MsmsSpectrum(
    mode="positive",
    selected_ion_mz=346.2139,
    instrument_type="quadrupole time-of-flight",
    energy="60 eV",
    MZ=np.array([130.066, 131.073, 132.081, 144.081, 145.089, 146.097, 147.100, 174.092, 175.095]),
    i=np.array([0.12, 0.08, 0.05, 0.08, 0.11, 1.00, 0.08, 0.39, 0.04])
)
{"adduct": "[M+H]+", "formula": "C19H27N3O3", "smiles": "CNC(=O)C1(COC)CCCN1Cc1ccc2c(c1)CCC(=O)N2C", "name": "2-(methoxymethyl)-N-methyl-1-[(1-methyl-2-oxo-1,2,3,4-tetrahydroquinolin-6-yl)methyl]pyrrolidine-2-carboxamide"}
